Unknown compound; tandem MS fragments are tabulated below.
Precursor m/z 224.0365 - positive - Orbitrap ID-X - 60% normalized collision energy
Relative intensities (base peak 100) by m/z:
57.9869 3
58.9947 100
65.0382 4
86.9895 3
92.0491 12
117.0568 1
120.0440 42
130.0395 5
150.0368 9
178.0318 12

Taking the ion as [M+H]+, the neutral mass is 224.0365 - 1.0073 = 223.0292 Da.
Filtering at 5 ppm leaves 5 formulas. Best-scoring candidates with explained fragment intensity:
C7H7F2NO5 0.0 ppm, 8%
C5H9F4NO2S +0.9 ppm, 57%
C5H10ClN5OS -1.1 ppm, 79%
C8H11F2NS2 -3.9 ppm, 62%
C10H9NO3S -4.9 ppm, 97%
Only C10H9NO3S explains m/z 178.0318, assigning it to C9H8NOS+; C5H10ClN5OS does not.
The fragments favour C10H9NO3S (-4.9 ppm; RDBE 7).
Diagnostic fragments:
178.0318 C9H8NOS+, loss of formic acid (or H2O + CO) (CH2O2)
150.0368 C8H8NS+, loss of C2H2O3
120.0440 C7H6NO+, loss of C3H4O2S
92.0491 C6H6N+, loss of C4H4O3S
65.0382 C5H5+, loss of C5H5NO3S
58.9947 C2H3S+, loss of C8H7NO3
57.9869 C2H2S+, loss of C8H8NO3
Putative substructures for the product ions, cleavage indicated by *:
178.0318 *C1CSC(c2ccccc2O)=N1
120.0440 *N=C(*)c1ccccc1O
Biosynthetic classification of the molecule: Alkaloids; Serine alkaloids
Producer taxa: Zymoseptoria tritici, Septoria tritici
Identity: Dihydroaeruginoic acid, C10H9NO3S, structure O=C(O)C1CSC(c2ccccc2O)=N1.
